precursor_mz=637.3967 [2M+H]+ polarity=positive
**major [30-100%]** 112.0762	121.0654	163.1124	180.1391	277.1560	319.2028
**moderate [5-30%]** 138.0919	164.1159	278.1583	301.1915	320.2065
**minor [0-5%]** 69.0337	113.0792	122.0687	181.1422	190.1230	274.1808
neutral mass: 318.1943
formula: C18H26N2O3
smiles: CCCOc1cccc(CCNC(=O)C2CC(C)CC(=O)N2)c1
name: (2S,4S)-4-methyl-6-oxo-N-[2-(3-propoxyphenyl)ethyl]piperidine-2-carboxamide
instrument: Bruker timsTOF Pro 2
collision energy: 60 eV
ccs: 251.2
